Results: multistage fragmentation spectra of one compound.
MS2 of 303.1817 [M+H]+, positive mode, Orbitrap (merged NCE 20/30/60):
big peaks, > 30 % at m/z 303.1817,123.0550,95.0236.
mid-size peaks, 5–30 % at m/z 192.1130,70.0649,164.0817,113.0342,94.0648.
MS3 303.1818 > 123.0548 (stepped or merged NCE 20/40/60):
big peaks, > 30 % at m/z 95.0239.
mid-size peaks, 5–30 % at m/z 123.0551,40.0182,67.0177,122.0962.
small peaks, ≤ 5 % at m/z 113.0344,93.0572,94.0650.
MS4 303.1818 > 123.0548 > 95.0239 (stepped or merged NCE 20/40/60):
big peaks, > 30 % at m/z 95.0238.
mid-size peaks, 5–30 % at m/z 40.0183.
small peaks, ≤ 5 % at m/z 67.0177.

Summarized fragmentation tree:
C16H23N4O2+ -(C10H16N2O)-> C6H7N2O+ -(C2H4)-> C4H3N2O+
Q: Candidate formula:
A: C16H22N4O2
Q: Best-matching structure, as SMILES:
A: CCc1onc(C)c1C1CCCN1C(=O)c1ccnn1CC
Q: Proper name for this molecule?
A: 5-ETHYL-4-[1-(1-ETHYL-1H-PYRAZOLE-5-CARBONYL)PYRROLIDIN-2-YL]-3-METHYL-1,2-OXAZOLE
